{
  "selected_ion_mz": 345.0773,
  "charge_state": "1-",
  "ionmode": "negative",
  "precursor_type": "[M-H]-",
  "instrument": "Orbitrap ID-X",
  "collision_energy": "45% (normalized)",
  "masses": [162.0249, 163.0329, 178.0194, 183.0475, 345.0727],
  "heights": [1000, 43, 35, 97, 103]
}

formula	C16H15ClN4O3
fragments	183.0475 C9H10ClNO-; 178.0194 C10H7ClO-
smiles	Cc1noc2ncn(CC(=O)NCCc3ccccc3Cl)c(=O)c12
name	N-[2-(2-CHLOROPHENYL)ETHYL]-2-{3-METHYL-4-OXO-4H,5H-[1,2]OXAZOLO[5,4-D]PYRIMIDIN-5-YL}ACETAMIDE
